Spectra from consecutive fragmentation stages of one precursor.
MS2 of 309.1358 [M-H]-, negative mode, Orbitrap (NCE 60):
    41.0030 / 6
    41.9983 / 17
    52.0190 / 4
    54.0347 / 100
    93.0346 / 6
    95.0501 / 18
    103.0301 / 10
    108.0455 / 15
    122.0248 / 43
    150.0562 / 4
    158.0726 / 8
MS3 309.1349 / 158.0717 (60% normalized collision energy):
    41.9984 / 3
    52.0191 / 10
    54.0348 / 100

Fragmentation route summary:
C17H17N4O2-, minus C8H9NO2 gives C9H8N3-
1. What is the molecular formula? C17H18N4O2
2. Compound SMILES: Cc1cc(C(=O)NCc2cc(-c3ccncc3)nn2C)c(C)o1
